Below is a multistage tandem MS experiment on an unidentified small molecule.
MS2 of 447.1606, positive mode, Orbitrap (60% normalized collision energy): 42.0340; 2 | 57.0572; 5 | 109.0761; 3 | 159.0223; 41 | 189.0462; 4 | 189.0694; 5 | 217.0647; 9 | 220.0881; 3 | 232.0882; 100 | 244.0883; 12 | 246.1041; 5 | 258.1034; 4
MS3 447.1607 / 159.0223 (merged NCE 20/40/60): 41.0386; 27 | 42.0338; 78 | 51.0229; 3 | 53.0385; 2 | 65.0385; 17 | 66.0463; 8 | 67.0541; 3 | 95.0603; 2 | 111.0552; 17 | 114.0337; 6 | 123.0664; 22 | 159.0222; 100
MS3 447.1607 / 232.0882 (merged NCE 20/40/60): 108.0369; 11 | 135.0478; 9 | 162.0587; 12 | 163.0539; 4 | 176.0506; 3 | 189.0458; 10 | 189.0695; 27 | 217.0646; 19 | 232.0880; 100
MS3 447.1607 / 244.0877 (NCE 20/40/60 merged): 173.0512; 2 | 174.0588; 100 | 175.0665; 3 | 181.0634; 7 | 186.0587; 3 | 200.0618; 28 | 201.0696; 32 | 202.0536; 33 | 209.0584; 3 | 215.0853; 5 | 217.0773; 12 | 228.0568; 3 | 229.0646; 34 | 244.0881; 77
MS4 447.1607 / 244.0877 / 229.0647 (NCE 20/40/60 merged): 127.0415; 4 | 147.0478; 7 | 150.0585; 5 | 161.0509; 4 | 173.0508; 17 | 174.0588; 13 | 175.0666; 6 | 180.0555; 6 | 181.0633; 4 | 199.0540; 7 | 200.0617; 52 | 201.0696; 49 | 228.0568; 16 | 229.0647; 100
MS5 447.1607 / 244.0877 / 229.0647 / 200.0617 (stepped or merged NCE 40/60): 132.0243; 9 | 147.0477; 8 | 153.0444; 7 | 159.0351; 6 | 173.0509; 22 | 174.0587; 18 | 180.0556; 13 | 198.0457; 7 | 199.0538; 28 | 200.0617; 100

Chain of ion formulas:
C20H24FN6O3S+, minus C15H17FN4O gives C5H7N2O2S+
C20H24FN6O3S+, minus C8H13N3O2S gives C12H11FN3O+
adduct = [M+H]+
formula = C20H23FN6O3S
smiles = COc1ccc(-c2ncnc(N3CC(N(C)S(=O)(=O)c4c(C)n[nH]c4C)C3)c2F)cc1
